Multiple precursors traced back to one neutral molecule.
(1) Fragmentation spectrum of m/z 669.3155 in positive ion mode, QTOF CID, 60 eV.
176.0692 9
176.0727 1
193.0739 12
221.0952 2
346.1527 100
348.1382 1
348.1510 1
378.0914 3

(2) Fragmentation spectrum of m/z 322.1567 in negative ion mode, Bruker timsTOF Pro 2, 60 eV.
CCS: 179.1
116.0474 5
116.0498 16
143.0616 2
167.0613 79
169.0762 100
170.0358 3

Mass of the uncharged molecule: 323.1631 from 669.3155 as [2M+Na]+, 323.1640 from 322.1567 as [M-H]-.
- What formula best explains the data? C19H21N3O2
- Main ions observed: from the [2M+Na]+ precursor, 346.1527 C19H21N3NaO2+; 193.0739 C11H10N2Na+; 176.0692 C8H11NNaO2+
- SMILES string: CC(=O)N1CCCC(C(=O)Nc2ncccc2-c2ccccc2)C1
